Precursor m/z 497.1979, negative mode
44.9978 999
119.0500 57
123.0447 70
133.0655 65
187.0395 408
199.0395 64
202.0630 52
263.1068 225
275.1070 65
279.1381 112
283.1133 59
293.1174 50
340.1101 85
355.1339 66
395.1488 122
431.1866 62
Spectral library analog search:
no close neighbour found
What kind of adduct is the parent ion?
[M+HCOO]-
Which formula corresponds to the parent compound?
C24H30F2O6
Predicted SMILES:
CC1(C)OC2CC3C4CC(F)C5=CC(=O)C=CC5(C)C4(F)C(O)CC3(C)C2(C(=O)CO)O1
Give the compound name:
Fluocinolone acetonide
Instrument:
Orbitrap ID-X
Energy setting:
NCE 60%
